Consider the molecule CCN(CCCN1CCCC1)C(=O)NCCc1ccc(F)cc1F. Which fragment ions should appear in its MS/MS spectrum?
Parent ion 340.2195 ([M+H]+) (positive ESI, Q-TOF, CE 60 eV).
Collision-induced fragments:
strong (>30%): 84.0818 [C5H10N+] 112.1131 [C7H14N+] 141.0522 [C8H7F2+] 86.0972 [C5H12N+] 110.0976 [C7H12N+]
medium (5-30%): 101.0394 121.0454
weak (<5%): 129.0461
